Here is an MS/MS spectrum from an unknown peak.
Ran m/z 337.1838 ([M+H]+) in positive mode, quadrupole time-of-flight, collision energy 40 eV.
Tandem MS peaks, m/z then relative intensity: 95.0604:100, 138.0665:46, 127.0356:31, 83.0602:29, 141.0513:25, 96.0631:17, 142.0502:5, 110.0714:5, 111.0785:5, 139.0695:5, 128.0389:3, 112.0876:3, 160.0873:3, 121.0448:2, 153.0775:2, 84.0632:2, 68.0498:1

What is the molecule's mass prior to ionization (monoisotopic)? 336.1762. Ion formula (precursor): C17H23F2N4O+. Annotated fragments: 138.0665 C6H8N3O+, 127.0356 C7H5F2+, 110.0714 C5H8N3+, 95.0604 C5H7N2+, 83.0602 C4H7N2+. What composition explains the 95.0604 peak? C5H7N2+. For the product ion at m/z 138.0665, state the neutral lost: C11H15F2N. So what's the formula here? C17H22F2N4O. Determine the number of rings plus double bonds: 8. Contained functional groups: urea, benzene ring, pyrazole, aryl fluoride. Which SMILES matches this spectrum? Cn1cc(CNC(=O)NC(c2ccc(F)cc2F)C(C)(C)C)cn1.
